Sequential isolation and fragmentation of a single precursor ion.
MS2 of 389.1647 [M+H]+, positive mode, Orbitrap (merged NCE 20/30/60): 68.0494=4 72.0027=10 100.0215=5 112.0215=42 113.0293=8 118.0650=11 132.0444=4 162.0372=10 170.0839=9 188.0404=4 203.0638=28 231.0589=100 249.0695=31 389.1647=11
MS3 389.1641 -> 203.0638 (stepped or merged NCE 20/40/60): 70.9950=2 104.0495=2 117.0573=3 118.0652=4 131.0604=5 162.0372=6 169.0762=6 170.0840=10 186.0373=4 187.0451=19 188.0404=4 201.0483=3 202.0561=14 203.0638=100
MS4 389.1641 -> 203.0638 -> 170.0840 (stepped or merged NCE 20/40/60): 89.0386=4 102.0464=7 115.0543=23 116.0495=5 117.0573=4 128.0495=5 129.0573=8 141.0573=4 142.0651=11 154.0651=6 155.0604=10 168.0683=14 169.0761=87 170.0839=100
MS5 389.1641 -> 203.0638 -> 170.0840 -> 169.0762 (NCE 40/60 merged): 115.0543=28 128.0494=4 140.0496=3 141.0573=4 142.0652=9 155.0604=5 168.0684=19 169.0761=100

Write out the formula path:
C19H25N4O3S+ -(C8H14N2O3)-> C11H11N2S+ -(HS)-> C11H10N2+ -(H)-> C11H9N2+
{"formula": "C19H24N4O3S", "smiles": "COCC(=O)N1CCN(C(=O)c2cccc(NCc3nc(C)cs3)c2)CC1"}
